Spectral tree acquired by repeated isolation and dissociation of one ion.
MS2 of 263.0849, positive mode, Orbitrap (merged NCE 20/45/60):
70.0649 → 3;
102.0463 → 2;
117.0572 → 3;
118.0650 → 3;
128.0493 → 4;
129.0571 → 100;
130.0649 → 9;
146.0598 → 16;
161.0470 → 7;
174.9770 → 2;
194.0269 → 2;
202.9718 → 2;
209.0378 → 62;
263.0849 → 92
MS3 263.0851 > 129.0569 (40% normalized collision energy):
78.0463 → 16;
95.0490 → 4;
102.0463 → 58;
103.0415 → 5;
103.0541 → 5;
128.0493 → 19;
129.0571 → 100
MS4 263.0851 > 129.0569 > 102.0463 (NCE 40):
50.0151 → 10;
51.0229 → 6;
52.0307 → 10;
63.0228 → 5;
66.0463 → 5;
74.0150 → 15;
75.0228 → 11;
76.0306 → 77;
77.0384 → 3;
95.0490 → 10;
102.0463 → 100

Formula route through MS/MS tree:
C13H15N2O2S+ -(C4H8NO2S)-> C9H7N+ -(CHN)-> C8H6+
Which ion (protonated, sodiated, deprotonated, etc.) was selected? [M+H]+. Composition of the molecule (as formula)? C13H14N2O2S. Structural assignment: c1ccnc2ccc(S(=O)(=O)NCC3CC3)cc12.
